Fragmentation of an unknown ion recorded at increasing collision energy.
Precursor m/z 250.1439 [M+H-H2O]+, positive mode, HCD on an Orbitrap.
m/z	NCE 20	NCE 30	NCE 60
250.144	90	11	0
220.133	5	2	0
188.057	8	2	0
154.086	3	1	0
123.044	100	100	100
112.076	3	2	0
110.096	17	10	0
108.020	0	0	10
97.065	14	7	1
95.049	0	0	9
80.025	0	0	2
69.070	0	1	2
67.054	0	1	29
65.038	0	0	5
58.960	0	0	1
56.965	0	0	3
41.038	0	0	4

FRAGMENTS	123.044 C7H7O2+; 110.096 C7H12N+; 108.020 C6H4O2+; 97.065 C6H9O+; 67.054 C5H7+
FORMULA	C14H21NO4
NAME	2-ethyl-N-[(4-hydroxyoxan-4-yl)methyl]-N-methylfuran-3-carboxamide
SMILES	CCc1occc1C(=O)N(C)CC1(O)CCOCC1
